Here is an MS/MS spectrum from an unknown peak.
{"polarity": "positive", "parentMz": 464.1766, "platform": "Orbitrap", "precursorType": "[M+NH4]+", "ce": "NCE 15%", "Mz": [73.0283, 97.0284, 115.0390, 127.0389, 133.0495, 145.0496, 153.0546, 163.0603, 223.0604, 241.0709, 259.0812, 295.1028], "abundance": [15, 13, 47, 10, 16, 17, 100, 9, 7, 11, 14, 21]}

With [M+NH4]+ as the ion type, we get M = 464.1766 - 18.0338 = 446.1428.
Formula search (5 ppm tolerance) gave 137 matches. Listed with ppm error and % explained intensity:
C14H23N8O7P +0.1 ppm, 100%
C19H26O12 +0.8 ppm, 100%
C20H30O7S2 -1.2 ppm, 100%
Rather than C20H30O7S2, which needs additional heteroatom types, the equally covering C19H26O12 is selected (+0.8 ppm, RDBE 7).
With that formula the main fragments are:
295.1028 C11H19O9+, loss of C8H11NO3
259.0812 C11H15O7+, loss of C8H15NO5
241.0709 C11H13O6+, loss of C8H17NO6
153.0546 C8H9O3+, loss of C11H21NO9
145.0496 C6H9O4+, loss of C13H21NO8
133.0495 C5H9O4+, loss of C14H21NO8
115.0390 C5H7O3+, loss of C14H23NO9
97.0284 C5H5O2+, loss of C14H25NO10
73.0283 C3H5O2+, loss of C16H25NO10
Fragment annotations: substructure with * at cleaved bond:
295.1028 *C1OC(COC2OCC(O)C(O)C2O)C(O)C(O)C1O
241.0709 *OC(Oc1ccccc1C(=O)OC)C(O)C(*)O
153.0546 *Oc1ccccc1C(=O)OC
133.0495 *C1OCC(O)C(O)C1O
What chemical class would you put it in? Carbohydrates and carbohydrate conjugates
Which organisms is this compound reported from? Paeonia tenuifolia, Paeonia anomala, Gaultheria pyroloides, Gaultheria pyrolifolia and 1 more
Everything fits Gaultherin, C19H26O12, SMILES COC(=O)c1ccccc1OC1OC(COC2OCC(O)C(O)C2O)C(O)C(O)C1O.
